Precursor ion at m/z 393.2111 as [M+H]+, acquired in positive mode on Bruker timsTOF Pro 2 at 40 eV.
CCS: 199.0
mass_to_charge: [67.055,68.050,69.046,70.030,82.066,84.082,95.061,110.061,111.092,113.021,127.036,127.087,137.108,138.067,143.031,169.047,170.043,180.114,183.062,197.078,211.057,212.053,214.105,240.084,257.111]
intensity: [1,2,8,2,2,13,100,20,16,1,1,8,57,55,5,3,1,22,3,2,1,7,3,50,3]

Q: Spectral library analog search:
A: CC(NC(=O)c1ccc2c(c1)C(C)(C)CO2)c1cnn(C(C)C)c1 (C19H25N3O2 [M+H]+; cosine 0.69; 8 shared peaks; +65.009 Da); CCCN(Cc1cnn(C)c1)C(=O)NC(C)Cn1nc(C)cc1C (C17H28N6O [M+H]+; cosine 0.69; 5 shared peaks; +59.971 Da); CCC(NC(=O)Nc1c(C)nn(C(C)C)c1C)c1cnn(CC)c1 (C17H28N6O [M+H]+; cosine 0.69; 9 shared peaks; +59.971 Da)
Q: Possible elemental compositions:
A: C11H29FN6O8 (+1.9 ppm), C11H28F3N8O2P (+3.4 ppm), C20H26F2N4O2 (+3.7 ppm), C15H27ClF2N8 (+5.9 ppm); 73 CHNOPSFCl formulas within 10 ppm
Q: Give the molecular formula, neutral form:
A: C20H26F2N4O2
Q: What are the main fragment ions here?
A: 240.084 C12H12F2NO2+; 111.092 C6H11N2+; 84.082 C5H10N+
Q: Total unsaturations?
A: 9
Q: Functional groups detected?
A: urea, benzene ring, piperidine, pyrazole, aryl fluoride
Q: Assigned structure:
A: CC(NC(=O)N1CCC(Oc2ccc(F)cc2F)CC1)c1cnn(C(C)C)c1
